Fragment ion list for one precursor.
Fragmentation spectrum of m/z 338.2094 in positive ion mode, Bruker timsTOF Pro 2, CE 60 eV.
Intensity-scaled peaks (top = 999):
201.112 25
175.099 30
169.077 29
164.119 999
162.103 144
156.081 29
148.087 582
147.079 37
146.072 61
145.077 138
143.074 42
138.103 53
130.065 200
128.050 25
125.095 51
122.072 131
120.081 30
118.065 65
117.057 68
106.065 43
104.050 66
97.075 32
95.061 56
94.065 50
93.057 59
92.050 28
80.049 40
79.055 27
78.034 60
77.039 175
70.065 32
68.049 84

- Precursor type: [M+H]+
- Elemental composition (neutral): C18H23N7
- Annotated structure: CC(C)c1nc2n(n1)CC(NCc1cn(-c3ccccc3)nn1)CC2
- Exam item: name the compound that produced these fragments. N-[(1-phenyl-1H-1,2,3-triazol-4-yl)methyl]-2-(propan-2-yl)-5H,6H,7H,8H-[1,2,4]triazolo[1,5-a]pyridin-6-amine
